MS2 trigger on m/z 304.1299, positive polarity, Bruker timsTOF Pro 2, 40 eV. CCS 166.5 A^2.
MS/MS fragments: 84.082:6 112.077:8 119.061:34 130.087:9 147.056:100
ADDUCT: [M+H]+
FORMULA: C15H17N3O4
SMILES: O=C(O)C1CCCN(C(=O)Cn2c(=O)[nH]c3ccccc32)C1
